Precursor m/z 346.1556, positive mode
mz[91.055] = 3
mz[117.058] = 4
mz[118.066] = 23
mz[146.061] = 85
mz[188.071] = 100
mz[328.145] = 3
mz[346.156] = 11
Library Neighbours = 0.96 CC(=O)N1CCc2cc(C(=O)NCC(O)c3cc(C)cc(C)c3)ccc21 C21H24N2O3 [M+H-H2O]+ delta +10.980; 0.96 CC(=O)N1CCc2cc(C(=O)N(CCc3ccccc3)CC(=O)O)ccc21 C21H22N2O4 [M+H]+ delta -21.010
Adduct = [M+H]+
Formula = C21H19N3O2
Diagnostic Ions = 91.055 = benzyl/tropylium
Rdbe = 14
Smiles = CC(=O)N1CCc2cc(C(=O)Nc3cccc4ccc(C)nc34)ccc21
Instrument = Bruker timsTOF Pro 2
Collision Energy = 20/40/60 eV combined
Ccs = 186.9
